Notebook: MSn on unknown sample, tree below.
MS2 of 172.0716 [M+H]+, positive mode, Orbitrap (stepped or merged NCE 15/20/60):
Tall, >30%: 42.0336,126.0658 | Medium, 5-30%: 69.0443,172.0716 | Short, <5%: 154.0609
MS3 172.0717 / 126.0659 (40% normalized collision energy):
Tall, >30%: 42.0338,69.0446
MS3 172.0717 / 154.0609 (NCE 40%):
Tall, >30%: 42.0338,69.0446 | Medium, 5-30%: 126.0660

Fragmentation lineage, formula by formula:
C6H10N3O3+, minus CH2O2 gives C5H8N3O+
C6H10N3O3+, minus H2O gives C6H8N3O2+
FORMULA: C6H9N3O3
SMILES: C(=O)(O)Cn1nc(C)n(C)c1=O
